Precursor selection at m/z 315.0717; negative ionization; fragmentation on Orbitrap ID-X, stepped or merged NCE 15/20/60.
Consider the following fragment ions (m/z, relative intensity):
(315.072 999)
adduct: [M+Cl]-
candidate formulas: C11H18ClF5 (+2.1 ppm), C9H17F5N2S (-3.4 ppm), C11H15F3N2O3 (-4.2 ppm); 18 CHNOPSFCl formulas within 5 ppm
formula: C11H15F3N2O3
